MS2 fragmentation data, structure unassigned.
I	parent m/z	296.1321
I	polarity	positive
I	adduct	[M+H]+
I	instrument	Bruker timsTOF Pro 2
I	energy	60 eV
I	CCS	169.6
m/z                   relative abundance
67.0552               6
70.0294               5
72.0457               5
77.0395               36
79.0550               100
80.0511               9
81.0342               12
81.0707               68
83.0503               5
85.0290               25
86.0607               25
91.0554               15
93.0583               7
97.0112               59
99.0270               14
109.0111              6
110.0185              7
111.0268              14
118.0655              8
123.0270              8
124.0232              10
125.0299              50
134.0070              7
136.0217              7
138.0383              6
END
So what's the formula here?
C15H21NO3S
Groups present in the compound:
amide; morpholine; thiophene
Translate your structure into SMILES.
O=C(CCC1CCCO1)N1CCOC(c2cccs2)C1
